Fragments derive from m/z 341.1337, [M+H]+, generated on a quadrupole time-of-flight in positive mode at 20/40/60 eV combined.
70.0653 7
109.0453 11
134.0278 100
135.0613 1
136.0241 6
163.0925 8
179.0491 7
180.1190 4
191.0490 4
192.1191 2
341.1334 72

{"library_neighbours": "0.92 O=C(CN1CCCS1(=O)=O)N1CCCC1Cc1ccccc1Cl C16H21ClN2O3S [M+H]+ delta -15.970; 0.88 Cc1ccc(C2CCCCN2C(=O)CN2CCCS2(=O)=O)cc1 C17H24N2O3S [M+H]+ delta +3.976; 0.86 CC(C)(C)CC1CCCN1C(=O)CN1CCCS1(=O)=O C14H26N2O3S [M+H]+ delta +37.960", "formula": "C16H21FN2O3S", "fragments": "180.1190 C11H15FN+, 163.0925 C11H12F+, 134.0278 C4H8NO2S+, 109.0453 C7H6F+, 70.0653 C4H8N+", "diagnostic_ions": "109.0453 = fluorobenzyl, 70.0653 = pyrrolinium (proline/pyrrolidine immonium)", "smiles": "O=C(CN1CCCS1(=O)=O)N1CCCC1Cc1cccc(F)c1"}
